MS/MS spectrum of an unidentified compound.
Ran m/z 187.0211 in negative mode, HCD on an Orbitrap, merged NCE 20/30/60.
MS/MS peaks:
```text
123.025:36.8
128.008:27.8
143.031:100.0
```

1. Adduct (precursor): [M-H]-
2. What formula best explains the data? C8H6F2O3
3. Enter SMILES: COc1ccc(F)c(C(=O)O)c1F
4. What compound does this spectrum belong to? 2,6-Difluoro-3-methoxybenzoic acid
